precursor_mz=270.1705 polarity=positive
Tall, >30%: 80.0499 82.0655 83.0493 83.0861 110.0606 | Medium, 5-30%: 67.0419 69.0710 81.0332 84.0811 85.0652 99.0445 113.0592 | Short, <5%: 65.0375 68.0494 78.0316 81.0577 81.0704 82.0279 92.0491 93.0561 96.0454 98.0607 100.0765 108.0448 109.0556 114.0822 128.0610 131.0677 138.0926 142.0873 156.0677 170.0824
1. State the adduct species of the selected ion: [M+H]+
2. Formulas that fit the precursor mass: C7H23N7O2S (-0.6 ppm), C14H23NO4 (+1.9 ppm), C8H24N5O3P (+5.7 ppm), C7H20FN7O3 (+7.6 ppm); 11 CHNOPSFCl formulas within 10 ppm
3. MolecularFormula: C14H23NO4
4. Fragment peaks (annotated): 113.0592 C6H9O2+; 110.0606 C6H8NO+; 84.0811 C5H10N+; 83.0861 C6H11+; 83.0493 C5H7O+; 82.0655 C5H8N+; 80.0499 C5H6N+; 67.0419 C4H5N+
5. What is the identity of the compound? 1-(2,4-dimethylpent-4-enoyl)-3-(methoxymethyl)pyrrolidine-3-carboxylic acid
6. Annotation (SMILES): C=C(C)CC(C)C(=O)N1CCC(COC)(C(=O)O)C1
7. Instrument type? Bruker timsTOF Pro 2
8. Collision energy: 60 eV
9. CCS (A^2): 161.2
